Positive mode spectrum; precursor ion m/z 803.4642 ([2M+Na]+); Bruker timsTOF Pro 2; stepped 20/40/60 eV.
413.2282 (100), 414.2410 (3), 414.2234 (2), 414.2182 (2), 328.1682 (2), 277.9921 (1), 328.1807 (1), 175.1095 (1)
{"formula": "C19H30N6O3", "precursor_ion": "C38H60N12NaO6+", "fragments": "413.2282 C19H30N6NaO3+", "smiles": "COc1ccnc(N2CCCN(C(=O)C3CCCN3C(=O)NC(C)C)CC2)n1"}
